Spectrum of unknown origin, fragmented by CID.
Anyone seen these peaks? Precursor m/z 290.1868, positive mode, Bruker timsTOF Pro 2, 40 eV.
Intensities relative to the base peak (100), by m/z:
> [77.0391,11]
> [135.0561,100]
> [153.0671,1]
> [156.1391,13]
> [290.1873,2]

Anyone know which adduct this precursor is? [M+H]+
Neutral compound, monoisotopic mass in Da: 289.1790
The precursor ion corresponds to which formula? C16H24N3O2+
Propose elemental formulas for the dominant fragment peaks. 156.1391 C9H18NO+, 135.0561 C7H7N2O+, 77.0391 C6H5+
Formula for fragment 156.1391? C9H18NO+
Loss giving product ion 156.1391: C7H6N2O
What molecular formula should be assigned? C16H23N3O2
Double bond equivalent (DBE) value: 7
Structural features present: amide, piperidine, pyrazole
Structure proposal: O=C(c1cc(C2CC2)[nH]n1)N1CCC2(CCOCC2)CC1
